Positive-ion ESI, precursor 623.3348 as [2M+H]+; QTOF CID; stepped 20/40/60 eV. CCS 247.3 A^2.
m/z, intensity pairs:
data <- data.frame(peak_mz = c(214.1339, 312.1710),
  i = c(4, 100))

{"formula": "C18H21N3O2", "precursor_ion": "C36H43N6O4+", "fragments": "312.1710 C18H22N3O2+; 214.1339 C13H16N3+", "groups": "amide, benzene ring, imidazole", "smiles": "O=C(Nc1cccc(-c2cn3c(n2)CCCC3)c1)C1CCCO1"}
